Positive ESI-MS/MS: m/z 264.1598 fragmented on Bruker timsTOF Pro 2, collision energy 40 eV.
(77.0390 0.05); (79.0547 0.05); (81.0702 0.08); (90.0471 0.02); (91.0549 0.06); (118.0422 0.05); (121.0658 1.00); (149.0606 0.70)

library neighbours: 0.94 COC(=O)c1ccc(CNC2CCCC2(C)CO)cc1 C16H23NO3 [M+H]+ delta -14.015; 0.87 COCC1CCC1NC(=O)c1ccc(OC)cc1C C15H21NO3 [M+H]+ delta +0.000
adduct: [M+H]+
formula: C15H21NO3
precursor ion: C15H22NO3+
fragments: 149.0606 C9H9O2+, 121.0658 C8H9O+, 118.0422 C8H6O+, 91.0549 C7H7+, 81.0702 C6H9+
smiles: COC(=O)c1ccc(CNC2CCCC2CO)cc1
name: methyl 4-({[2-(hydroxymethyl)cyclopentyl]amino}methyl)benzoate
